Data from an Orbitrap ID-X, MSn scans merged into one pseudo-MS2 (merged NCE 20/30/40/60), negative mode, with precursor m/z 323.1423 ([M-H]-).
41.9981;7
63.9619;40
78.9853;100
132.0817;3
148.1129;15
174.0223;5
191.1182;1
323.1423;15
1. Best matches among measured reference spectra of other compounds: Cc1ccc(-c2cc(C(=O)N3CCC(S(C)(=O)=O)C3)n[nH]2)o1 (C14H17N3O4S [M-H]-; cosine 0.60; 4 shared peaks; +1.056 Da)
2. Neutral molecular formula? C16H24N2O3S
3. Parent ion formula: C16H23N2O3S-
4. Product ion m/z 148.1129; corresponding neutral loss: C6H9NO3S
5. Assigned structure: c1cc(C(C)(C)C)ccc1NC(=O)N1CCC(S(C)(=O)=O)C1
